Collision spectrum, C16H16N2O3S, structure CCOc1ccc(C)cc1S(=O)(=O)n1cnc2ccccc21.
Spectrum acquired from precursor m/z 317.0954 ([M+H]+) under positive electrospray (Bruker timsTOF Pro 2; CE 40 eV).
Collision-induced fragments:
s >30%:
127.0217, 155.0168
m 5-30%:
65.0387, 77.0387, 78.0463, 79.0542, 91.0543, 99.0265, 109.0111, 109.0650, 135.0444
w <5%:
107.0491, 111.0259, 153.0372, 157.0146
CCS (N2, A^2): 166.8
